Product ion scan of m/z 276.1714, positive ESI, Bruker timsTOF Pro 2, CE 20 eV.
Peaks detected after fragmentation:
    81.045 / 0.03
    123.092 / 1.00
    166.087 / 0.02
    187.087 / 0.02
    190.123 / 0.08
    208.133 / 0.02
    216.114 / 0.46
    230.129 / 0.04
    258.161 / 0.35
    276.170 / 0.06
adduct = [M+H]+
candidate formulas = C8H21N9S (+0.2 ppm), C15H21N3O2 (+2.7 ppm), C10H22ClN7 (+5.8 ppm), C10H21F4N3O (+7.4 ppm); 9 CHNOPSFCl formulas within 10 ppm
formula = C15H21N3O2
smiles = CC(CCn1cccn1)Nc1cc(CO)cc(CO)c1
name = [3-(hydroxymethyl)-5-{[4-(1H-pyrazol-1-yl)butan-2-yl]amino}phenyl]methanol
